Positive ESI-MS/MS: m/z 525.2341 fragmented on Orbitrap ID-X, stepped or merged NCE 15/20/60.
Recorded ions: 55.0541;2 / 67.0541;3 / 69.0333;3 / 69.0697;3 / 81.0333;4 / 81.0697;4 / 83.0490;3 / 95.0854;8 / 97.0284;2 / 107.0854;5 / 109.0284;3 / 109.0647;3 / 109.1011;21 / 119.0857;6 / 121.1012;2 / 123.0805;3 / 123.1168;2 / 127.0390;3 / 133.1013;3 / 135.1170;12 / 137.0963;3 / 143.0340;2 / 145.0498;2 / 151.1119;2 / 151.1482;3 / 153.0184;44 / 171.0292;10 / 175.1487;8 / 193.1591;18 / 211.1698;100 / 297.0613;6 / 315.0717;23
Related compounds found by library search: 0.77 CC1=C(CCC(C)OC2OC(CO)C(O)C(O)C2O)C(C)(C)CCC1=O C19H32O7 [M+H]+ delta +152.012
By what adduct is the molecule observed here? [M+H]+
Provide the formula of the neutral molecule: C26H36O11
Annotate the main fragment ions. 315.0717 C13H15O9+, 211.1698 C13H23O2+, 193.1591 C13H21O+, 175.1487 C13H19+, 171.0292 C7H7O5+, 153.0184 C7H5O4+, 135.1170 C10H15+, 109.1011 C8H13+
Unsaturation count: 9
Putative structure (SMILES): C1(O)C(OC(C)CCC2C(C)=CC(=O)CC2(C)C)OC(COC(=O)c2cc(O)c(O)c(O)c2)C(O)C1O
